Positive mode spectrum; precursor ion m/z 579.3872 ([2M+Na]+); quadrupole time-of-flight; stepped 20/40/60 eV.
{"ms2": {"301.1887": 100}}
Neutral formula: C16H26N2O2
Elemental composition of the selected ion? C32H52N4NaO4+
